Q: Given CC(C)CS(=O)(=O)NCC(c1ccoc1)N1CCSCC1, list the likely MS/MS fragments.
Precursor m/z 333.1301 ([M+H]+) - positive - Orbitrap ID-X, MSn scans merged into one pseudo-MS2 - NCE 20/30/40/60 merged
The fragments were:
5-30%: 110.0598 / 108.0442 / 104.0526 / 82.0649 / 67.0415 / 57.0697 / 53.0385 / 44.0494
above 30% of base peak: 333.1301 / 230.0844 / 109.0520 / 80.0493
